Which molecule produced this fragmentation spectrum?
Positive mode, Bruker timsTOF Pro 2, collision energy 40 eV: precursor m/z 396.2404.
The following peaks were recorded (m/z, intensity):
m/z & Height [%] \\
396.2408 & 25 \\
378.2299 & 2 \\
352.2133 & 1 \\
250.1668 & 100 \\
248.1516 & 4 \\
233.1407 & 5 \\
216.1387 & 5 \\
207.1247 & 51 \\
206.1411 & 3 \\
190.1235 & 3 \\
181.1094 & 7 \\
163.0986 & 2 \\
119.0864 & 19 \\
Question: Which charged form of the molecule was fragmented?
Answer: [M+H]+
Question: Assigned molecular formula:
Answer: C22H29N5O2
Question: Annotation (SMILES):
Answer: CCc1cccc(CC(=O)N2CCN(c3cc(N4CCOCC4)ncn3)CC2)c1
